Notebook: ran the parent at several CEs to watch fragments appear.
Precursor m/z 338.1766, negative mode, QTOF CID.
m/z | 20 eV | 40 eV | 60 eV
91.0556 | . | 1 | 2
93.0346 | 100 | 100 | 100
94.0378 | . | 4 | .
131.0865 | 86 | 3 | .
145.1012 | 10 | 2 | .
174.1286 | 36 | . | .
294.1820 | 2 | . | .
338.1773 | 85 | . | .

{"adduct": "[M-H]-", "fragments": "174.1286 C12H16N-, 145.1012 C11H13-, 131.0865 C10H11-, 93.0346 C6H5O-", "formula": "C21H25NO3", "smiles": "CC1CC(c2ccccc2C)CN1CCOc1ccccc1C(=O)O", "name": "2-{2-[2-methyl-4-(2-methylphenyl)pyrrolidin-1-yl]ethoxy}benzoic acid"}
